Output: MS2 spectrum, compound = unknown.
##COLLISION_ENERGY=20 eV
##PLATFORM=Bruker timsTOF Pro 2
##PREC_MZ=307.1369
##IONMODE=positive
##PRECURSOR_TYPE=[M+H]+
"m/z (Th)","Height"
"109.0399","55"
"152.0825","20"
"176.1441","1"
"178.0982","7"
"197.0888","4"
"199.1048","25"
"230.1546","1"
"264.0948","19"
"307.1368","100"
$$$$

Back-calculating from [M+H]+, 307.1369 - 1.0073 yields a neutral mass of 306.1296 Da.
Accurate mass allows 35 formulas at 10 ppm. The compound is C15H16F2N4O (+1.3 ppm, 9 rings plus double bonds).
Interpreting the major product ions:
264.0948 C13H12F2N3O+, loss of C2H5N
199.1048 C10H13F2N2+, loss of C5H4N2O
197.0888 C10H11F2N2+, loss of C5H6N2O
178.0982 C9H12N3O+, loss of C6H5F2N
152.0825 C7H10N3O+, loss of C8H7F2N
109.0399 C5H5N2O+, loss of C10H12F2N2
Fragment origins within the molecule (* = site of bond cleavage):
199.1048 *N1CCN(c2cc(F)ccc2F)CC1
197.0888 *N1CCN(c2cc(F)ccc2F)CC1
178.0982 *CCN(CC*)C(=O)c1cc(C)n[nH]1
109.0399 *C(=O)c1cc(C)n[nH]1
The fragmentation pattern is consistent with Cc1cc(C(=O)N2CCN(c3cc(F)ccc3F)CC2)[nH]n1, formula C15H16F2N4O.
